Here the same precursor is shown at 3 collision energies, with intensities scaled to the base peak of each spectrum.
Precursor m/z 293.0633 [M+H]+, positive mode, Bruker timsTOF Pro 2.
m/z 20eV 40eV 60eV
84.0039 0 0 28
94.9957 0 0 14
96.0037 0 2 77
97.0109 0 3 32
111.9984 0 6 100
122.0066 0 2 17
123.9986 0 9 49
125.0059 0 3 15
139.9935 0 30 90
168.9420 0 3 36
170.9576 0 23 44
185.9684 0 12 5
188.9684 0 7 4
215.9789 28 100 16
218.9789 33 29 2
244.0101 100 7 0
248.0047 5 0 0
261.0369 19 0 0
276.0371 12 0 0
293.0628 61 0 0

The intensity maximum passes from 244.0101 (C9H10NO3S2+) at low energy to 111.9984 (C5H4OS+) at high energy.
1. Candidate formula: C10H16N2O4S2
2. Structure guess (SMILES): c1(C)csc(C(=O)OC)c1S(=O)(=O)NCCCN
